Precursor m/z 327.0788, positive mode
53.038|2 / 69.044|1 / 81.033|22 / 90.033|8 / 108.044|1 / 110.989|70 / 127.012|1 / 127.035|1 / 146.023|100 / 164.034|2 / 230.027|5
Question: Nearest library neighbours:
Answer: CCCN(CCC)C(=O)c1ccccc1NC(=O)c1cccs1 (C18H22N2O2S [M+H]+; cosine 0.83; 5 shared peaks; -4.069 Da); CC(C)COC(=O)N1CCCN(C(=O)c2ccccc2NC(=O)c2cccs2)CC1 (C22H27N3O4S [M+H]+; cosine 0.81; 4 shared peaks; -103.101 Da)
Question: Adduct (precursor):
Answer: [M+H]+
Question: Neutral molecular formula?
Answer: C17H14N2O3S
Question: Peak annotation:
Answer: 230.027 C12H8NO2S+, 146.023 C8H4NO2+, 110.989 C5H3OS+, 90.033 C6H4N+, 81.033 C5H5O+
Question: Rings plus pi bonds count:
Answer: 12
Question: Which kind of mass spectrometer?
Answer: Orbitrap ID-X
Question: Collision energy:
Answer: 60% (normalized)
